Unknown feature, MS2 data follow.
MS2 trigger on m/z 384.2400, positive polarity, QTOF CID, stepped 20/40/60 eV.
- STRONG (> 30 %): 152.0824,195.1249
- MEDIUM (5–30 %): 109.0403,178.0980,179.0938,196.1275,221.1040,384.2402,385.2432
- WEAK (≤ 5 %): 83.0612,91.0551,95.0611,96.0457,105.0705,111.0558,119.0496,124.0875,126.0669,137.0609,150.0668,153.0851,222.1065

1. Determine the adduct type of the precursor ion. [M+H]+
2. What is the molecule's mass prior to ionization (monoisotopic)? 383.2321
3. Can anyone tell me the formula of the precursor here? C21H30N5O2+
4. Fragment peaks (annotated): 221.1040 C10H13N4O2+; 195.1249 C9H15N4O+; 178.0980 C9H12N3O+; 152.0824 C7H10N3O+; 109.0403 C5H5N2O+
5. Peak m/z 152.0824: C7H10N3O+
6. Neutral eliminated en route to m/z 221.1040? C11H17N
7. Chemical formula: C21H29N5O2
8. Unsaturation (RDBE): 10
9. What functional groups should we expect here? methoxy, aniline nitrogen, urea, benzene ring, piperazine, pyrimidine
10. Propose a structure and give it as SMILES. COc1ccnc(N2CCN(C(=O)NCC(C)(C)c3ccccc3C)CC2)n1
